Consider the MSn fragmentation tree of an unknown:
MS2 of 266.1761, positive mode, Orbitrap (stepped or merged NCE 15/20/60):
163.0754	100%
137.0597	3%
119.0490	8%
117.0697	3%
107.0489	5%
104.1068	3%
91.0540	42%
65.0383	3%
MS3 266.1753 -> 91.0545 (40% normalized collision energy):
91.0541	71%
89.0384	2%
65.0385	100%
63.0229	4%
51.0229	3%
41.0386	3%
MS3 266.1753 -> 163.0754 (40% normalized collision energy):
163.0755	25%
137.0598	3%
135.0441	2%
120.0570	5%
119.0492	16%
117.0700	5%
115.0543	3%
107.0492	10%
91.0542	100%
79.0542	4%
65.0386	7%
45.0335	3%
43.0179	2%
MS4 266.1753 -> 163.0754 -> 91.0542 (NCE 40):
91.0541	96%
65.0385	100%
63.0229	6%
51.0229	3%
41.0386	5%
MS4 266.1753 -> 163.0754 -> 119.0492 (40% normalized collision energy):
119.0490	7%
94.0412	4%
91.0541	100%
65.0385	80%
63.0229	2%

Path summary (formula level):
C15H24NO3+ -(C8H17NO3)-> C7H7+
C15H24NO3+ -(C5H13NO)-> C10H11O2+ -(C3H4O2)-> C7H7+
C15H24NO3+ -(C5H13NO)-> C10H11O2+ -(C2H4O)-> C8H7O+
1. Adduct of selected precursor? [M+H]+
2. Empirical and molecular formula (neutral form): C15H23NO3
3. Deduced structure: CC(NCC(O)C(C)C)c1ccc2c(c1)OCCO2
